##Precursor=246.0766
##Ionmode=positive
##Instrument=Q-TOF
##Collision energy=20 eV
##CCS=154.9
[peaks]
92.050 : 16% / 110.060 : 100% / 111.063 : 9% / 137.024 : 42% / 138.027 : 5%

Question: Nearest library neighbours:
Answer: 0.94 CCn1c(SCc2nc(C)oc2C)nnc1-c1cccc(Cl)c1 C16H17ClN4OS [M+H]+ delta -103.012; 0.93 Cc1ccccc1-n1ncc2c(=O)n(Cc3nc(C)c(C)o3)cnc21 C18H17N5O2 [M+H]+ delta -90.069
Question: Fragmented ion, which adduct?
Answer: [M+H]+
Question: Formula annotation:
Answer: C13H11NO4
Question: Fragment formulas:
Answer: 137.024 C7H5O3+, 110.060 C6H8NO+, 92.050 C6H6N+
Question: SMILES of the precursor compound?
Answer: O=C(OCc1ccccn1)c1ccc(O)cc1O
